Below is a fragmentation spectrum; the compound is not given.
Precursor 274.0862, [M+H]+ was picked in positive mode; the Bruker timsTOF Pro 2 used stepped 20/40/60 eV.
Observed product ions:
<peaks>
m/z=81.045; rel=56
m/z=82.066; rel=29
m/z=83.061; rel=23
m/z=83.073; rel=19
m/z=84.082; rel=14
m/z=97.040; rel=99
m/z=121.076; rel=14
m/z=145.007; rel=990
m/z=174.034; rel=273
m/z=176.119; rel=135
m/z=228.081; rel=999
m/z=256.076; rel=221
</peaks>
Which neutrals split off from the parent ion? H2O (water) to 256.076, CH2O2 (formic acid (or H2O + CO)) to 228.081. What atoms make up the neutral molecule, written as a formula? C10H15N3O4S. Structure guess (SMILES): C1C(C(=O)O)CCCN1S(=O)(=O)c1cnn(C)c1.
